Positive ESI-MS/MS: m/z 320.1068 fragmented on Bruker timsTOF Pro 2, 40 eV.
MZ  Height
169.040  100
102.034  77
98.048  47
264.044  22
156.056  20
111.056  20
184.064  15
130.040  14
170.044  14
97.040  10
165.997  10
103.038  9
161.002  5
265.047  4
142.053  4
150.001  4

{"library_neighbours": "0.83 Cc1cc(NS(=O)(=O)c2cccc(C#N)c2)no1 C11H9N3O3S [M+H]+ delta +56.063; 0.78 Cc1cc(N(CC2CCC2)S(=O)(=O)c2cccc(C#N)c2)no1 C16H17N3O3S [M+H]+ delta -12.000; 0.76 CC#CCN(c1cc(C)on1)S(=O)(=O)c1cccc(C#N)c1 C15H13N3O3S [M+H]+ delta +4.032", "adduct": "[M+H]+", "neutral_mass": "319.0991", "formula": "C15H17N3O3S", "fragments": "264.044 C11H10N3O3S+; 102.034 C7H4N+; 98.048 C4H6N2O+", "smiles": "Cc1cc(N(CC(C)C)S(=O)(=O)c2cccc(C#N)c2)no1", "name": "3-cyano-N-(5-methyl-1,2-oxazol-3-yl)-N-(2-methylpropyl)benzene-1-sulfonamide"}
